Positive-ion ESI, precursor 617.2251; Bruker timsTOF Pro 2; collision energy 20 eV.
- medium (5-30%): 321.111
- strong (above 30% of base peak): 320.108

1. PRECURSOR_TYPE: [2M+Na]+
2. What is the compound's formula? C15H17F2NO3
